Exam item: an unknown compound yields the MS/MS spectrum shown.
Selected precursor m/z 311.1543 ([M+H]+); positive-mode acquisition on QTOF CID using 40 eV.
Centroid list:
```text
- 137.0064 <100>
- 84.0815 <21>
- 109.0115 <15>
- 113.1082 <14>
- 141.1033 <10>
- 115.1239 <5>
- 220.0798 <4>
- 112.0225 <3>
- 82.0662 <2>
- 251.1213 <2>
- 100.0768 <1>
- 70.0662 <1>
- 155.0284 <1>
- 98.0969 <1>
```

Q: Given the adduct [M+H]+, what is the neutral mass? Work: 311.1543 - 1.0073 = 310.1470 Da.
Note: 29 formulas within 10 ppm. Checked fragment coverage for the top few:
C14H22N4O2S +2.2 ppm, 98%
C11H20F2N4O4 +5.7 ppm, 33%
C9H20F2N8S -9.5 ppm, 37%
Fragment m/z 141.1033 (C7H13N2O+) is derivable from C14H22N4O2S only; C9H20F2N8S lacks the atoms for it.
Highest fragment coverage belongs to C14H22N4O2S, which deviates by +2.2 ppm and has RDBE 6.
My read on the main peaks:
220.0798 C12H14NOS+, loss of C2H9N3O
141.1033 C7H13N2O+, loss of C7H10N2OS
137.0064 C7H5OS+, loss of C7H18N4O
115.1239 C6H15N2+, loss of C8H8N2O2S
113.1082 C6H13N2+, loss of C8H10N2O2S
109.0115 C6H5S+, loss of C8H18N4O2
84.0815 C5H10N+, loss of C9H13N3O2S; tetrahydropyridinium (piperidine type)
Each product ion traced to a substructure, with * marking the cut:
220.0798 *C1CCCN(C(=O)CC(*)c2cccs2)C1
141.1033 *C(=O)N1CCCC(NC)C1
137.0064 *C(=O)CC(*)c1cccs1
115.1239 *N1CCCC(NC)C1
Solution: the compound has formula C14H22N4O2S and SMILES CNC1CCCN(C(=O)CC(NC(N)=O)c2cccs2)C1.
